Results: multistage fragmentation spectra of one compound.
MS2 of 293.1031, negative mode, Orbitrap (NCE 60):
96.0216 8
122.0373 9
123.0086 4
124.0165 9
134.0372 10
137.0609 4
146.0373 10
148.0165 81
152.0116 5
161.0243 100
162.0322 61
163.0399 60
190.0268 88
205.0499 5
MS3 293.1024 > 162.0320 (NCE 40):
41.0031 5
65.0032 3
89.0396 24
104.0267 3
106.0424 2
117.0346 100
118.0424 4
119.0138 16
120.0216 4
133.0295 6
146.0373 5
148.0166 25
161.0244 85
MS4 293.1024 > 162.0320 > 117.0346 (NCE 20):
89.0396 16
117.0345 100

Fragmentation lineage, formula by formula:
C15H17O6- -(C6H11O3)-> C9H6O3- -(CHO2)-> C8H5O-
- Which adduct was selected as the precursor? [M-H]-
- Empirical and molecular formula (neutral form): C15H18O6
- Chemotaxonomic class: Phenylpropanoids and polyketides / Isocoumarins and derivatives
- Elucidated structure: COc1cc(O)c2c(=O)oc(CC(O)CC(C)O)cc2c1
- Library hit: 3-(2,4-dihydroxypentyl)-8-hydroxy-6-methoxyisochromen-1-one
